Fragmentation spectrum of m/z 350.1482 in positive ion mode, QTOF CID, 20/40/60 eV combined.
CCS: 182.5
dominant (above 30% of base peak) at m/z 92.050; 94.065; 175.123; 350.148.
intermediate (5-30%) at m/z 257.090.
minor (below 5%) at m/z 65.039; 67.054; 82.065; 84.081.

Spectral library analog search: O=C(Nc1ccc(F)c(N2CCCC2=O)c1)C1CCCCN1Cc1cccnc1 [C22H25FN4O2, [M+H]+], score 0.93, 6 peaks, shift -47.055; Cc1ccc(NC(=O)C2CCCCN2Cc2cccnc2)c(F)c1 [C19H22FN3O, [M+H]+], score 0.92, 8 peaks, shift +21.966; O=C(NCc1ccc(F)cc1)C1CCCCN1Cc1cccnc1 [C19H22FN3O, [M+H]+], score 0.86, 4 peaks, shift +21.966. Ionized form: [M+H]+. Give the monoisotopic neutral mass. 349.1402. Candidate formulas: C15H28ClN3S2 (-1.1 ppm), C18H18F3N3O (+2.1 ppm), C8H19F4N9S (-3.2 ppm), C9H24FN5O6S (-6.3 ppm), C14H27Cl2F2NO2 (+6.4 ppm); 61 CHNOPSFCl formulas within 10 ppm. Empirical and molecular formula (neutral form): C18H18F3N3O. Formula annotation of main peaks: 175.123 C11H15N2+; 94.065 C6H8N+; 92.050 C6H6N+. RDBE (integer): 10. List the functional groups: amide, tertiary amine, benzene ring, pyridine, piperidine, aryl fluoride. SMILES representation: O=C(Nc1cc(F)c(F)cc1F)C1CCCCN1Cc1cccnc1.
